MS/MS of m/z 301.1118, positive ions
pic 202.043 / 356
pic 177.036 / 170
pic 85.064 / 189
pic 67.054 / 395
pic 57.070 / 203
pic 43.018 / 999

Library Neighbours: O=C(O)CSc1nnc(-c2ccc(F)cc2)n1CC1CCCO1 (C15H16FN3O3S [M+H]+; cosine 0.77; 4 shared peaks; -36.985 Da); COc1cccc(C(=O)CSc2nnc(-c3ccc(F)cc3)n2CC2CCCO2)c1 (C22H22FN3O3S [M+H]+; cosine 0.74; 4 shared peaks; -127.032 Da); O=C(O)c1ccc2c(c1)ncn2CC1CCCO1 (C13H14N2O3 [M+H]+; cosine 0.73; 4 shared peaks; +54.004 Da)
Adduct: [M+H]+
Neutral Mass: 300.1045
Formula: C15H16N4OS
Fragments: 202.043 C10H8N3S+, 177.036 C8H7N3S+, 85.064 C5H9O+, 67.054 C5H7+, 57.070 C4H9+, 43.018 C2H3O+
Diagnostic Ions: 57.070 = butyl cation
Rdbe: 10
Smiles: N#CCSc1nc(NCC2CCCO2)c2ccccc2n1
Instrument: Orbitrap ID-X
Collision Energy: NCE 60
